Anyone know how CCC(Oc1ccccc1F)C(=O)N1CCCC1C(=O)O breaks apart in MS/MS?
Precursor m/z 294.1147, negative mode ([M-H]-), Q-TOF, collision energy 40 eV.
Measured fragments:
Tall (30-100%): 111.0250. Medium (5-30%): 110.0174, 179.0512. Short (0-5%): 91.0192, 95.0305, 114.0560, 138.0117.
CCS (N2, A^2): 168.6
